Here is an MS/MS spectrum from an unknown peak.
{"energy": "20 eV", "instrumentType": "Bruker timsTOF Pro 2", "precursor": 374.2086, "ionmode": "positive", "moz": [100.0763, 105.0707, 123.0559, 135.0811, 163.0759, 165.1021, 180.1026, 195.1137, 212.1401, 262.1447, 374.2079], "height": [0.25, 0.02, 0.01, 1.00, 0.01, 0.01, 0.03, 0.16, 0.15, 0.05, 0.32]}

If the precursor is [M+H]+, then M = 374.2086 - 1.0073 = 373.2013 Da.
With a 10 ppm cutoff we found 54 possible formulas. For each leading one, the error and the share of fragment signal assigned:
C13H27N9O2S +1.3 ppm, 100%
C20H27N3O4 +3.1 ppm, 100%
C18H24FN7O -3.5 ppm, 100%
C15H28ClN7O2 +5.4 ppm, 100%
Tied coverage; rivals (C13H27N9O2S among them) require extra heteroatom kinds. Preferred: C20H27N3O4, +3.1 ppm, RDBE 9.
Reading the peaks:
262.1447 C15H20NO3+, loss of C5H8N2O
212.1401 C10H18N3O2+, loss of C10H10O2
195.1137 C10H15N2O2+, loss of C10H13NO2
180.1026 C10H14NO2+, loss of C10H14N2O2
135.0811 C9H11O+, loss of C11H17N3O3
100.0763 C5H10NO+, loss of C15H18N2O3
Fragments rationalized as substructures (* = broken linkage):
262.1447 *C1(NC(=O)C(C)c2cccc(OC)c2)CCOCC1
212.1401 *NC1(c2nc(C(C)C)no2)CCOCC1
195.1137 *C1(c2nc(C(C)C)no2)CCOCC1
180.1026 *NC(=O)C(C)c1cccc(OC)c1
Note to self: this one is COc1cccc(C(C)C(=O)NC2(c3nc(C(C)C)no3)CCOCC2)c1, C20H27N3O4.
